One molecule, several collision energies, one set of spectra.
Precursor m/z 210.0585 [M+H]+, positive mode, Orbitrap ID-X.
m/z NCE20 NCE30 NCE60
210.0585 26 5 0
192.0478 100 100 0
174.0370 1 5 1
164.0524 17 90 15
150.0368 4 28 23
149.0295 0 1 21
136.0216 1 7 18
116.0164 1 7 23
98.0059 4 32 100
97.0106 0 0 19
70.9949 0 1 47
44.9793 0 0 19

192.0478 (C10H10NOS+) is most intense at low collision energy but is overtaken by 98.0059 (C4H4NS+) at high collision energy.
MS2 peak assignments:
192.0478 C10H10NOS+; 164.0524 C9H10NS+; 150.0368 C8H8NS+; 149.0295 C8H7NS+; 136.0216 C7H6NS+; 98.0059 C4H4NS+
Deduce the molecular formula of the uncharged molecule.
C10H11NO2S
Write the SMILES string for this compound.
O=C(O)C1C2CCC1(c1cscn1)C2
